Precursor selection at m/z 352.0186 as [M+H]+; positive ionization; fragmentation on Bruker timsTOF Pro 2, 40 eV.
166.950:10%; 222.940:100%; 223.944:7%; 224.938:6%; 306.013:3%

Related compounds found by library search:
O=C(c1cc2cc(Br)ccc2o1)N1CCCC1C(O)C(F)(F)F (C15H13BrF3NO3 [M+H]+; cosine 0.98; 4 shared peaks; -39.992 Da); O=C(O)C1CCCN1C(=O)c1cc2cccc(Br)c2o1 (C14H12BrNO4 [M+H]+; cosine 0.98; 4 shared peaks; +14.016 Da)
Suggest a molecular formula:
C15H14BrNO4
Q: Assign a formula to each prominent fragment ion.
222.940 C9H4BrO2+; 166.950 C7H4Br+
Functional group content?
carboxylic acid; amide; benzene ring; pyrrolidine; furan; aryl bromide
Canonical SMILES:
CC1(C(=O)O)CCN(C(=O)c2cc3cccc(Br)c3o2)C1
So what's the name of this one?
1-(7-bromo-1-benzofuran-2-carbonyl)-3-methylpyrrolidine-3-carboxylic acid
